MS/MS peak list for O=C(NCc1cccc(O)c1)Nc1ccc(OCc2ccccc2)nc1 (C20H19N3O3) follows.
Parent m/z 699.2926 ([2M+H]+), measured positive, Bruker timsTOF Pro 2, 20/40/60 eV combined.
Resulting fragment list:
{"MZ": [91.054,111.056,137.036,184.073,197.096,201.104,350.150], "rel_int": [53,2,2,4,4,9,100]}
Ion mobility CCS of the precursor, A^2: 250.1
